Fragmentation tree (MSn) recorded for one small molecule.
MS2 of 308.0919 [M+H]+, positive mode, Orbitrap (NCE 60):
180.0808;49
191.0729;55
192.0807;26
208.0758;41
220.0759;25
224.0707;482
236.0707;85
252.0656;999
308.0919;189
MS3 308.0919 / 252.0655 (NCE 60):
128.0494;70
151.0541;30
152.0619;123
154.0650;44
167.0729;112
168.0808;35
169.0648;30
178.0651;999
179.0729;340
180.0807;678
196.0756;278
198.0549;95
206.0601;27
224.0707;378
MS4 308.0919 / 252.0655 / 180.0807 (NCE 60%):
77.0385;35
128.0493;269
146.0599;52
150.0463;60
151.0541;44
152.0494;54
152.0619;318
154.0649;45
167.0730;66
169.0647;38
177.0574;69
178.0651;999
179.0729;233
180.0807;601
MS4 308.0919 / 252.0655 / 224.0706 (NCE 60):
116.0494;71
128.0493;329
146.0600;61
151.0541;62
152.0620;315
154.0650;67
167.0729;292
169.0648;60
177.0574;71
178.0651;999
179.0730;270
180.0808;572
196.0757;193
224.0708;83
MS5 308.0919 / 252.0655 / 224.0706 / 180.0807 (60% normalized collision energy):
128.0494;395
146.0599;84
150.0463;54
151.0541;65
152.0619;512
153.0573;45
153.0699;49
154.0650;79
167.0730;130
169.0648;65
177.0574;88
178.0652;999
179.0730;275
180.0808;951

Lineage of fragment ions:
C18H14NO4+, minus C3H4O gives C15H10NO3+, minus CO gives C14H10NO2+, minus CO2 gives C13H10N+
Elemental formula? C18H13NO4. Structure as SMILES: c12cc(-c3cc(C(=O)O)c4ccccc4n3)ccc1OCCO2.
